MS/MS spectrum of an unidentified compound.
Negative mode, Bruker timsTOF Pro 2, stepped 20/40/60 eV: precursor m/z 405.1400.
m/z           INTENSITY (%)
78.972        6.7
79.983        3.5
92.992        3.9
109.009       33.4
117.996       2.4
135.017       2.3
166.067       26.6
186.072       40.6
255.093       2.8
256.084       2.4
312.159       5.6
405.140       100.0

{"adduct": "[M-H]-", "formula": "C19H23FN4O3S", "smiles": "CNS(=O)(=O)NC1CCN(C(=O)c2cc(C3CC3)nc3ccc(F)cc23)CC1"}
